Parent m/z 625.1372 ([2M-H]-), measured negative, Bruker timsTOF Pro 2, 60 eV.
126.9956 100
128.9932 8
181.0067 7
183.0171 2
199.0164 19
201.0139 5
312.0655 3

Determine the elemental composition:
C14H16ClNO5
What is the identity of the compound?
4-[2-(2-chlorophenoxy)propanoyl]morpholine-3-carboxylic acid
Elucidated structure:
CC(Oc1ccccc1Cl)C(=O)N1CCOCC1C(=O)O
